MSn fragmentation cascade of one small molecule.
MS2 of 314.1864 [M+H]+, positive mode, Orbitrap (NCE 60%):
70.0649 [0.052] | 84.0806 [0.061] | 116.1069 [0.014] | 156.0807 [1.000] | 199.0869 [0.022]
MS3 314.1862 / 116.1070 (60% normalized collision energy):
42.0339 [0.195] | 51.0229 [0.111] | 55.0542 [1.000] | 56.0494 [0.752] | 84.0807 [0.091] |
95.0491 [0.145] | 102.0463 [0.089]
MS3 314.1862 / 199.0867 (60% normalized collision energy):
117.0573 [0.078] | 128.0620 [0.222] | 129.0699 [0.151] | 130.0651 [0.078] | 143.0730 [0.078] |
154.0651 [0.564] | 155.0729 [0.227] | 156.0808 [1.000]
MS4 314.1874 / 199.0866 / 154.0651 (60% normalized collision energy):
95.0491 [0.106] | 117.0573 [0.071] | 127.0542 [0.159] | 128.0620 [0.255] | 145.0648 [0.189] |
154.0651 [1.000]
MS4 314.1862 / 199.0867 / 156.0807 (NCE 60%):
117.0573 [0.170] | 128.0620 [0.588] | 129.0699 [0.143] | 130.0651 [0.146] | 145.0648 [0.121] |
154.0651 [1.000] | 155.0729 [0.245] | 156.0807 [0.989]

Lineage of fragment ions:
C18H24N3O2+, minus C12H10N2O gives C6H14NO+
C18H24N3O2+, minus C6H13NO gives C12H11N2O+, minus CH3NO gives C11H8N+
C18H24N3O2+, minus C6H13NO gives C12H11N2O+, minus CHNO gives C11H10N+
- Molecular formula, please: C18H23N3O2
- Structure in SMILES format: COC1CCN(C(=O)NCCc2cccc3cccnc23)CC1
